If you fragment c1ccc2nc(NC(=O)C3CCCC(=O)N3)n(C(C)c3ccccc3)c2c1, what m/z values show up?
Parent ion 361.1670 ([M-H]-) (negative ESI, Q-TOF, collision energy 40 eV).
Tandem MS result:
#peak_mz;Rel. Int.
96.046;4
131.049;10
132.057;88
158.036;100
236.121;4
256.095;3
257.105;24
361.169;4
CCS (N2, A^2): 193.0
